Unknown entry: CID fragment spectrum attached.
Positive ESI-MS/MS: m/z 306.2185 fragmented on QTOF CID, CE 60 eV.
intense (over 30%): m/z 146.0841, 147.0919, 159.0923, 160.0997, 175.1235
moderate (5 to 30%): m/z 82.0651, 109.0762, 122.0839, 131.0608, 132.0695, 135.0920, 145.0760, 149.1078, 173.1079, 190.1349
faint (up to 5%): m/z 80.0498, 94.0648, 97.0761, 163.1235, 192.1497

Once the [M+H]+ adduct is accounted for, M = 306.2185 - 1.0073 = 305.2112 Da.
Mass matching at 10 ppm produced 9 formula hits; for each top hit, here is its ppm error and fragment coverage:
C10H27N9S +0.7 ppm, 7%
C17H27N3O2 +2.9 ppm, 97%
C10H24FN9O +8.0 ppm, 61%
C12H25F2N7 -8.9 ppm, 35%
Fragment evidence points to C17H27N3O2; deviation +2.9 ppm, 6 rings plus double bonds.
Interpretation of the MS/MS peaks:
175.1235 C11H15N2+, loss of C6H13NO2
160.0997 C10H12N2+, loss of C7H16NO2
159.0923 C10H11N2+, loss of C7H17NO2
149.1078 C9H13N2+, loss of C8H15NO2
147.0919 C9H11N2+, loss of C8H17NO2
146.0841 C9H10N2+, loss of C8H18NO2
135.0920 C8H11N2+, loss of C9H17NO2
Fragment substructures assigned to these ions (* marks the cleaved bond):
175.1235 *CCC(CC*)c1nc(C)cc(C)n1
Output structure Cc1cc(C)nc(C2CCN(C(=O)CC(O)C(C)C)CC2)n1, formula C17H27N3O2.
